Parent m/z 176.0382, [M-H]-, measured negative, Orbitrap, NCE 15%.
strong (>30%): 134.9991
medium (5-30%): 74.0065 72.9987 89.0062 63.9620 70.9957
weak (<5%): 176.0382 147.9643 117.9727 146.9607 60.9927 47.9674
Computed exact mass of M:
177.0460
Give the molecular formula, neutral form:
C6H11NO3S
Number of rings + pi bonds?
2
Name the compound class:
Amino acids, peptides, and analogues
Natural-product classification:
Amino acids and Peptides > Small peptides > Aminoacids
Top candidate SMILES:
C=CC[S+]([O-])CC(N)C(=O)O
Best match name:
Alliin
Identify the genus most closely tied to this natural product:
Allium
